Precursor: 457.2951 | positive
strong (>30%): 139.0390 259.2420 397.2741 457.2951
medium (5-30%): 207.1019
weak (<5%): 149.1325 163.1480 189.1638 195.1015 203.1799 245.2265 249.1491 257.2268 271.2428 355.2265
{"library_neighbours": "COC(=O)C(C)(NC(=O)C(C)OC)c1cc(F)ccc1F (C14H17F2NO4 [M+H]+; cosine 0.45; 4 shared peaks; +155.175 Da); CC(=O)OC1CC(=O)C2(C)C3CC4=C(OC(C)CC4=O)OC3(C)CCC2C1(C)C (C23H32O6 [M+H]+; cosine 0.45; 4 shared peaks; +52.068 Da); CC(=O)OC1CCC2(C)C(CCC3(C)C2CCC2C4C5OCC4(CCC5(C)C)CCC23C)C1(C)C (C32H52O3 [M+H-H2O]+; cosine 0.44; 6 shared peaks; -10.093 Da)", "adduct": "[M+H]+", "formula": "C28H40O5", "fragments": "397.2741 C26H37O3+, 259.2420 C19H31+, 139.0390 C7H7O3+", "class": "Naphthopyrans", "name": "Chevalone C", "smiles": "CC(=O)OC1CCC2(C)C(CCC3(C)C4Cc5c(oc(C)cc5=O)OC4(C)CCC32)C1(C)C", "instrument": "Orbitrap ID-X", "collision_energy": "NCE 20"}
